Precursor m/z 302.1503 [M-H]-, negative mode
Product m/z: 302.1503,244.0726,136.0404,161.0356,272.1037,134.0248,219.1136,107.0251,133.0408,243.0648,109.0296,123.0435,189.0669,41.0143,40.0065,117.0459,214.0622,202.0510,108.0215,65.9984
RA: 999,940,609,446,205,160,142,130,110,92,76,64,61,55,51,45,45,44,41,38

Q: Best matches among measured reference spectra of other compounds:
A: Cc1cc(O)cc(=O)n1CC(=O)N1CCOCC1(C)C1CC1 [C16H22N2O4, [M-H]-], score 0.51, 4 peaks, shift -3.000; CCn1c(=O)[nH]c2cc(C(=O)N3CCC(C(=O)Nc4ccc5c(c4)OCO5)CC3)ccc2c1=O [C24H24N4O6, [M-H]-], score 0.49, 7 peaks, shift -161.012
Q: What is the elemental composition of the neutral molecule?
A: C16H21N3O3
Q: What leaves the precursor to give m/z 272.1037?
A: C2H6
Q: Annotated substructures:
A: benzene ring, pyrimidine
Q: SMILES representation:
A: CCOc1ccc(CNc2nc(=O)cc(C)[nH]2)cc1OCC
Q: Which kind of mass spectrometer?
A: Orbitrap ID-X, MSn scans merged into one pseudo-MS2
Q: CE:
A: NCE 20/40/45/60 merged
